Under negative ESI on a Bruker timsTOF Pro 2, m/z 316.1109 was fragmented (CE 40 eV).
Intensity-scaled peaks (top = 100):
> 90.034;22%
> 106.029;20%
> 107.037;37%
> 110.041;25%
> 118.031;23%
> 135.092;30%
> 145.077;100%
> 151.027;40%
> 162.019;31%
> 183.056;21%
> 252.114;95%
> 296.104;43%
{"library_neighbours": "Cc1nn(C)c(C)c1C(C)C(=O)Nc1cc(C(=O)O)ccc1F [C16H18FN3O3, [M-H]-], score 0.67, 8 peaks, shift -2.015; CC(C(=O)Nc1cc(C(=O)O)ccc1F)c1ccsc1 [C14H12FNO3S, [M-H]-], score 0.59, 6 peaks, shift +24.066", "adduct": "[M-H]-", "neutral_mass": "317.1176", "formula": "C16H16FN3O3", "smiles": "c1cc(F)c(NC(=O)c2cnc(C)nc2C(C)C)cc1C(=O)O"}
